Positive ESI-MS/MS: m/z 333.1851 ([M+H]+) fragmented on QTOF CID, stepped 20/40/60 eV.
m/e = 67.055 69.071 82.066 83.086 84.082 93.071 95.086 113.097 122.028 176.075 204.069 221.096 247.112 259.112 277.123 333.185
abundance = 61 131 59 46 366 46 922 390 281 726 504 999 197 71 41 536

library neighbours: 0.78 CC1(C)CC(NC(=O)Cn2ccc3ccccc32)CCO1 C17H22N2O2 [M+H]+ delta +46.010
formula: C15H28N2O4S
fragments: 247.112 C10H19N2O3S+; 221.096 C8H17N2O3S+; 204.069 C8H14NO3S+; 176.075 C7H14NO2S+; 122.028 C3H8NO2S+; 113.097 C7H13O+; 95.086 C7H11+; 84.082 C5H10N+
groups: amide; sulfonamide; piperidine
smiles: CCS(=O)(=O)N1CCC(C(=O)NC2CCOC(C)(C)C2)CC1
